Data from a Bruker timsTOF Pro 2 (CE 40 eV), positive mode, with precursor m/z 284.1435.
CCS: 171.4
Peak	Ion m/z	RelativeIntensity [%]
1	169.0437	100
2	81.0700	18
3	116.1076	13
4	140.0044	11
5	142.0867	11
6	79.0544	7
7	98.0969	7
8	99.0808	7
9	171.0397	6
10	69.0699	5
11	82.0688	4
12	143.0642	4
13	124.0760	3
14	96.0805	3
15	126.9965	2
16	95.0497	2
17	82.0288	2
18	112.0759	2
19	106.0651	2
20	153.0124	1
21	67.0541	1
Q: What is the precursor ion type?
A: [M+H]+
Q: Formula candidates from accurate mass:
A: C13H21N3O2S (+2.7 ppm), C11H26NO3PS (-3.1 ppm), C10H20ClF2N5 (-4.6 ppm), C11H23FNO4P (+4.8 ppm); 19 CHNOPSFCl formulas within 10 ppm
Q: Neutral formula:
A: C13H21N3O2S
Q: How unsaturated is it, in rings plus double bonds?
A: 5
Q: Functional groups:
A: alcohol; urea; piperidine; thiazole
Q: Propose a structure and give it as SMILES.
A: CCCc1csc(NC(=O)N2CCC(CO)CC2)n1
